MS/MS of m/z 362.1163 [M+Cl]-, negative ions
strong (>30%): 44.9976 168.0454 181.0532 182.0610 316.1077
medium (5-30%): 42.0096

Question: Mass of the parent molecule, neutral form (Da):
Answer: 327.1471
Question: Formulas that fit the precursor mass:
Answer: C19H21NO4 (-0.5 ppm), C11H23ClFN5O3 (-1.4 ppm), C20H22FNS (+3.7 ppm); 22 CHNOPSFCl formulas within 5 ppm
Question: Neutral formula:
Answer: C19H21NO4
Question: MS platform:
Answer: Orbitrap ID-X, MSn scans merged into one pseudo-MS2
Question: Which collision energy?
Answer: stepped or merged NCE 15/20/40/60
